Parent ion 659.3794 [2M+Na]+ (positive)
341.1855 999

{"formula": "C18H26N2O3", "instrument": "Bruker timsTOF Pro 2", "collision_energy": "40 eV", "ccs": "258.7"}
